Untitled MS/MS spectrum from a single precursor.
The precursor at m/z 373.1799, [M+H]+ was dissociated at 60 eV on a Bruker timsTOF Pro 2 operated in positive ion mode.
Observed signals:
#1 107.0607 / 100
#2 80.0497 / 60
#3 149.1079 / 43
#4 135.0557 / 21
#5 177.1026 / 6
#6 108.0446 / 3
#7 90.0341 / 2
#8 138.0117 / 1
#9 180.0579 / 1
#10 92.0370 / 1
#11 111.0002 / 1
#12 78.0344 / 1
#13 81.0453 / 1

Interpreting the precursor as [M+H]+ gives M = 373.1799 - 1.0073, i.e. 372.1726 Da.
Of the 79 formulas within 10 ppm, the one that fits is C20H25ClN4O (+2.5 ppm, RDBE 10).
Product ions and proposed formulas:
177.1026 C10H13N2O+, loss of C10H13ClN2
149.1079 C9H13N2+, loss of C11H13ClN2O
135.0557 C7H7N2O+, loss of C13H19ClN2
107.0607 C6H7N2+, loss of C14H19ClN2O
80.0497 C5H6N+, loss of C15H20ClN3O
Fragmentation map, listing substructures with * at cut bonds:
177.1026 *C(=O)c1cnn(CCC)c1C1CC1
149.1079 *c1cnn(CCC)c1C1CC1
On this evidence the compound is N-[1-(3-chlorophenyl)pyrrolidin-3-yl]-5-cyclopropyl-1-propyl-1H-pyrazole-4-carboxamide (C20H25ClN4O), SMILES n1cc(C(=O)NC2CCN(c3cccc(Cl)c3)C2)c(C2CC2)n1CCC.
